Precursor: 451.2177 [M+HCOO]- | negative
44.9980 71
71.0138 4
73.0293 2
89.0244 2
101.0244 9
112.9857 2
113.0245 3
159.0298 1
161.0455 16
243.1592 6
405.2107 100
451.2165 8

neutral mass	406.2203
candidate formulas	C24H30N4S (+0.9 ppm), C21H31FN4OS (-1.9 ppm), C19H34O9 (-1.9 ppm), C12H30F3N8O2P (+3.3 ppm), C26H31ClN2 (+4.7 ppm); 38 CHNOPSFCl formulas within 5 ppm
formula	C19H34O9
fragments	243.1592 C13H23O4-; 161.0455 C6H9O5-; 101.0244 C4H5O3-; 71.0138 C3H3O2-; 44.9980 CHO2-
class	Terpene glycosides
groups	alcohol; glycoside
smiles	CC(O)C=CC1(O)C(C)C(O)C(OC2OC(CO)C(O)C(O)C2O)CC1(C)C
name	2,4-Dihydroxy-4-[(1E)-3-hydroxy-1-buten-1-yl]-3,5,5-trimethylcyclohexyl beta-D-glucopyranoside
instrument	Orbitrap ID-X
collision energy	20% (normalized)
